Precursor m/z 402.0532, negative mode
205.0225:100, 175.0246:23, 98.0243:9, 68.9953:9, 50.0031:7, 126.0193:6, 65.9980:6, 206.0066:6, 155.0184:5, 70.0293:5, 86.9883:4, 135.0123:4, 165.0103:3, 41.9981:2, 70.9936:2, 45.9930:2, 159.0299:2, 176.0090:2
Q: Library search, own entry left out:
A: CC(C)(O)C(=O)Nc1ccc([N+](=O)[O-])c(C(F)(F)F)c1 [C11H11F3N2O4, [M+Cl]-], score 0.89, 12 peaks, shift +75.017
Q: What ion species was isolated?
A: [M-H]-
Q: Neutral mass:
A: 403.0603
Q: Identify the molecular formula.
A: C13H11F6N3O5
Q: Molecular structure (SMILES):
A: CC(O)(CNC(=O)C(F)(F)F)C(=O)Nc1ccc([N+](=O)[O-])c(C(F)(F)F)c1
Q: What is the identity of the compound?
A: Topilutamide
Q: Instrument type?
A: Orbitrap ID-X
Q: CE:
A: 60% (normalized)
